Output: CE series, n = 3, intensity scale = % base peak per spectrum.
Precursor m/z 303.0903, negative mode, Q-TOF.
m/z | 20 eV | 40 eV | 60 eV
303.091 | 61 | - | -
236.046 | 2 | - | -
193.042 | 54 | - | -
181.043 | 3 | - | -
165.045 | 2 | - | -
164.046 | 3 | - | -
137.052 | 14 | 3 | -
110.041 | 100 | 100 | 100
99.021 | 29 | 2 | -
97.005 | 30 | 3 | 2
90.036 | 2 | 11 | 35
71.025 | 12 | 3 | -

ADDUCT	[M-H]-
FORMULA	C14H13FN4O3
SMILES	O=C(NCc1nc(C2CC2)no1)C(=O)Nc1cccc(F)c1
